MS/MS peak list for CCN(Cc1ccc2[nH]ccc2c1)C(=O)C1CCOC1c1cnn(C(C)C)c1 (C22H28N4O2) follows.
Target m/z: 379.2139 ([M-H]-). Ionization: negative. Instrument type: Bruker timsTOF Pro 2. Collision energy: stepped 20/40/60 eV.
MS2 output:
[(107.0619; 2)|(108.0816; 3)|(112.0773; 19)|(133.0401; 3)|(149.1084; 26)|(161.1079; 6)|(179.1184; 19)|(250.1562; 100)|(379.2137; 23)]
